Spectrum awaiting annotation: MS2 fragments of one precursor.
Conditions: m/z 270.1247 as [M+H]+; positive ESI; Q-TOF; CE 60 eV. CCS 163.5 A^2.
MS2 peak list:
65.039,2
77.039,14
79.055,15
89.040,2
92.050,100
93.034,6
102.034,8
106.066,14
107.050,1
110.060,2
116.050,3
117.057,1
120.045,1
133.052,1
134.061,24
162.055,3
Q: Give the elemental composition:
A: C15H15N3O2
Q: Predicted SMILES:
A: CC(=O)Nc1cccc(C(=O)Nc2cccc(C)n2)c1
